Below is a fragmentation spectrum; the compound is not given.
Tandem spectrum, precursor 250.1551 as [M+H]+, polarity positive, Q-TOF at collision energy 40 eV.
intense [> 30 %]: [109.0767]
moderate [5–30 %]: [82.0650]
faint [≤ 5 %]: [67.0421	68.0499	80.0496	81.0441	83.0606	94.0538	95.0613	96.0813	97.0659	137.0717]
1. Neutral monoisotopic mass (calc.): 249.1477
2. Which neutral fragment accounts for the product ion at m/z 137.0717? C6H11NO
3. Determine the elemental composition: C13H19N3O2
4. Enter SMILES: CC(C(=O)N1CCC2CC2(O)C1)c1cnn(C)c1
